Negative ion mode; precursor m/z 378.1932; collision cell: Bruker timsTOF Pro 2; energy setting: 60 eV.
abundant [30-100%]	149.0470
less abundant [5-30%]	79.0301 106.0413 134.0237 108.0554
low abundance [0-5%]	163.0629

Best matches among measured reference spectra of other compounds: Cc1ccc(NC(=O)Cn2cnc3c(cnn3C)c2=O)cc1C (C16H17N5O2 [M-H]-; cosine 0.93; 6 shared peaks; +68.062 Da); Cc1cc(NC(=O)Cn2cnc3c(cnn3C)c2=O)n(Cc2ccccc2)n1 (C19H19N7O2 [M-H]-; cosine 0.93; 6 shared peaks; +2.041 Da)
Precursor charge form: [M-H]-
Formula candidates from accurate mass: C21H25N5O2 (-0.9 ppm), C15H31Cl2N7 (-3.5 ppm), C10H27F2N7O6 (+3.7 ppm), C13H26FN7O5 (+6.7 ppm), C12H28F3N5O5 (-10.0 ppm); 43 CHNOPSFCl formulas within 10 ppm
Best-fit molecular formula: C21H25N5O2
Structure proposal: Cn1ncc2c(=O)n(CC(=O)NC3CC(C)(C)CCc4ccccc43)cnc21
